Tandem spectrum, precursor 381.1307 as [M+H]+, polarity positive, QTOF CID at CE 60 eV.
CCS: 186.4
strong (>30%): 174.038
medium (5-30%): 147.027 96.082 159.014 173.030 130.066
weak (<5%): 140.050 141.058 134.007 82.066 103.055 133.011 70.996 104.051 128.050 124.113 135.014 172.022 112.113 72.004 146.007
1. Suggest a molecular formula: C18H24N2O3S2
2. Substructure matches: alcohol; sulfonamide; benzene ring; pyrrolidine; thiazole
3. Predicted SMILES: CCCC1(CO)CCN(S(=O)(=O)c2cccc(-c3nc(C)cs3)c2)C1
